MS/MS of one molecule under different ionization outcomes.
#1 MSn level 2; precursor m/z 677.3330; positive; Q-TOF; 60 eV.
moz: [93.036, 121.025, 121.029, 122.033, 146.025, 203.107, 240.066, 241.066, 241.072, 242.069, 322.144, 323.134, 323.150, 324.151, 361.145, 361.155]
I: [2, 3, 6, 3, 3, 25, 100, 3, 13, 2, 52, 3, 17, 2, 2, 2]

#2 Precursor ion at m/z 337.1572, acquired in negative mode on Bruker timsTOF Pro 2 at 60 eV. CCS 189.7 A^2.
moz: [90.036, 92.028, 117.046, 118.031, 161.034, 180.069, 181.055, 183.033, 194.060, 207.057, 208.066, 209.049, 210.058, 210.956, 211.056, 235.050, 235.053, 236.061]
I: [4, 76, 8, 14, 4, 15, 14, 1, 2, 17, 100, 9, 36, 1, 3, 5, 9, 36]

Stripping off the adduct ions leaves 338.1629 from 677.3330 as [2M+H]+; 338.1645 from 337.1572 as [M-H]-.
1. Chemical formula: C20H22N2O3
2. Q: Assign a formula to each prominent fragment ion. from the [M-H]- precursor, 236.061 C14H8N2O2-, 210.058 C13H8NO2-, 208.066 C13H8N2O-, 207.057 C13H7N2O-, 92.028 C6H4O-
3. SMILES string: NC(=O)c1ccccc1NC(=O)c1cccc(OC2CCCCC2)c1
4. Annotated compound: 2-[3-(cyclohexyloxy)benzamido]benzamide
